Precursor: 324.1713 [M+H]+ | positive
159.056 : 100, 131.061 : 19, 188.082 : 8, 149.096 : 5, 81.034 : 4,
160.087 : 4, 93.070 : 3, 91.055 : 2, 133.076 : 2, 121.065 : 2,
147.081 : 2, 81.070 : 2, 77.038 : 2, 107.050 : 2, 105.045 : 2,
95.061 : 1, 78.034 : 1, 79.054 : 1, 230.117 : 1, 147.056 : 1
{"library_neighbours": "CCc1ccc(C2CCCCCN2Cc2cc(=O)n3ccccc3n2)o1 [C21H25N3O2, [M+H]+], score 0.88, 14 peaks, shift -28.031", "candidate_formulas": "C19H21N3O2 (+2.0 ppm), C14H27FNO4P (-6.7 ppm), C12H18FN9O (+6.8 ppm); 28 CHNOPSFCl formulas within 10 ppm", "formula": "C19H21N3O2", "precursor_ion": "C19H22N3O2+", "groups": "tertiary amine, pyridine, piperidine, furan, pyrimidine", "smiles": "C1(c2ccco2)CC(C)CCN1Cc1cc(=O)n2ccccc2n1", "instrument": "Bruker timsTOF Pro 2", "collision_energy": "40 eV", "ccs": "176.3"}
